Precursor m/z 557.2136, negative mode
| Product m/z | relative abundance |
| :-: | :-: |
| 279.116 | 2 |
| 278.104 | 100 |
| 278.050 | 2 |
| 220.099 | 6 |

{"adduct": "[2M-H]-", "formula": "C14H17NO5", "smiles": "Cc1cc(OCC(=O)O)ccc1NC(=O)C1CCCO1", "instrument": "Bruker timsTOF Pro 2", "collision_energy": "20 eV", "ccs": "220.7"}
